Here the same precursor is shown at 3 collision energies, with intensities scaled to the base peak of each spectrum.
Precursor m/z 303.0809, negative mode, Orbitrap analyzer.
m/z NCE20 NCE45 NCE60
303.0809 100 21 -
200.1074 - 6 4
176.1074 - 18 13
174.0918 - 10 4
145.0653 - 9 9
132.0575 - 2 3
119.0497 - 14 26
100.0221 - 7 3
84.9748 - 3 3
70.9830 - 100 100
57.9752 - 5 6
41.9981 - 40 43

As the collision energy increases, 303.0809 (C15H15N2O3S-) gives way to 70.9830 (C2HNS-) as the dominant ion.
{"adduct": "[M-H]-", "fragments": "176.1074 C11H14NO-, 119.0497 C8H7O-, 70.9830 C2HNS-, 41.9981 CNO-", "formula": "C15H16N2O3S", "smiles": "O=C(c1csc(=O)[nH]1)N1CCC(c2ccc(O)cc2)CC1"}
